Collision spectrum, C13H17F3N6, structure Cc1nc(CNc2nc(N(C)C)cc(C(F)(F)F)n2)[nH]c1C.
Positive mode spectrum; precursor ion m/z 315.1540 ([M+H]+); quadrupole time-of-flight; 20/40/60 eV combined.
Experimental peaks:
strong (>30%): 109.077 [C6H9N2+] 207.086 [C7H10F3N4+]
medium (5-30%): 315.155 [C13H18F3N6+] 187.080 [C7H9F2N4+]
weak (<5%): 97.077 [C5H9N2+] 158.053 [C6H6F2N3+] 68.051
CCS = 169.8
